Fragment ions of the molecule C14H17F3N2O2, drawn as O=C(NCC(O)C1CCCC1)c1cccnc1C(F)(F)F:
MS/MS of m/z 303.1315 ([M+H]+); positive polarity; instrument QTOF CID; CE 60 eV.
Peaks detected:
#m/z  intensidade  atribuição
76.019  5  C5H2N+
77.040  2
93.071  20
95.087  13  C7H11+
96.026  26
96.032  5
103.028  9  C6H3N2+
103.032  8
103.035  5
126.020  5  C8H2N2+
131.025  30
146.023  100  C8H4NO2+
174.018  25  C7H3F3NO+
Ion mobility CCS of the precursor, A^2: 243.7
